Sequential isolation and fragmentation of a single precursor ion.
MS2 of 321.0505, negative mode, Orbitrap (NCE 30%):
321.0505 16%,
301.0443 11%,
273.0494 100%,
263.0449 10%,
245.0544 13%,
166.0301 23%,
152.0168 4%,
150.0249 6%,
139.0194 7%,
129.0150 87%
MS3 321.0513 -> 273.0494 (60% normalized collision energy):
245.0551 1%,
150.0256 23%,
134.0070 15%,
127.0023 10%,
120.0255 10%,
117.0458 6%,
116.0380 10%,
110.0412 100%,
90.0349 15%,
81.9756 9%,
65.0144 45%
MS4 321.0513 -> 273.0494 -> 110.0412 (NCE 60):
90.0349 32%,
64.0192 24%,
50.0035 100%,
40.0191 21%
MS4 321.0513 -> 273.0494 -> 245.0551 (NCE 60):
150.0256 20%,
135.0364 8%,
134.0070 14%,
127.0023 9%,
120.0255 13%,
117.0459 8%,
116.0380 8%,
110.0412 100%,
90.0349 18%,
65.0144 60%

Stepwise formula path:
C15H11F2N2O2S- -(CHFO)-> C14H10FN2OS- -(CO)-> C13H10FN2S-
Identify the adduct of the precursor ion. [M-H]-. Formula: C15H12F2N2O2S. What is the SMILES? Cc1sc(NC(=O)COc2ccc(F)cc2F)c(C#N)c1C. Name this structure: N-(3-cyano-4,5-dimethylthiophen-2-yl)-2-(2,4-difluorophenoxy)acetamide.
